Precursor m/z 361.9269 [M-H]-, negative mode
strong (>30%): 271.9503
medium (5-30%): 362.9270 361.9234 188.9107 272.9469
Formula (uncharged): C12H11BrClNO3S. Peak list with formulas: 272.9469 C9H8BrNO2S-; 271.9503 C10H8BrClNO-; 188.9107 C6H3BrCl-. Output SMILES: O=C(NC1(C(=O)O)CCSC1)c1ccc(Br)cc1Cl. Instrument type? Bruker timsTOF Pro 2. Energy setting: 20 eV. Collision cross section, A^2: 172.5.
